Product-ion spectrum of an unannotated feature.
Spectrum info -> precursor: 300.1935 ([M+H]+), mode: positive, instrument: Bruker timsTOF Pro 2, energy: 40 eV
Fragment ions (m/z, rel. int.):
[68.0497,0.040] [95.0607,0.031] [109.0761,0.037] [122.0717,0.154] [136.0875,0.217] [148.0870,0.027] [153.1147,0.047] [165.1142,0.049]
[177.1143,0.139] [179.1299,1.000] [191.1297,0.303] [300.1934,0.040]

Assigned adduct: [M+H]+. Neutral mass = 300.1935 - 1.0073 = 299.1862 Da.
Considering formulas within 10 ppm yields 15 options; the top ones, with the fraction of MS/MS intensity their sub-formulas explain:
C15H21N7 +1.3 ppm, 100%
C12H22FN7O -2.6 ppm, 100%
C14H26ClN5 -4.8 ppm, 77%
C8H26N7O3P +9.2 ppm, 71%
C12H25N7S -10.0 ppm, 100%
Coverage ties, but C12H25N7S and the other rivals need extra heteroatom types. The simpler C15H21N7 is right (+1.3 ppm; RDBE 9).
Can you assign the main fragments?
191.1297 C10H15N4+, loss of C5H7N3
179.1299 C9H15N4+, loss of C6H7N3
177.1143 C9H13N4+, loss of C6H9N3
136.0875 C7H10N3+, loss of C8H12N4
122.0717 C6H8N3+, loss of C9H14N4
Substructures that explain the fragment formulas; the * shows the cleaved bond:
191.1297 *CCN(C*)c1nc(C)cc(N(C)C)n1
136.0875 *c1nc(C)cc(N(C)C)n1
Record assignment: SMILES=Cc1cc(N(C)C)nc(N2CCn3c(nnc3C3CC3)C2)n1; formula=C15H21N7
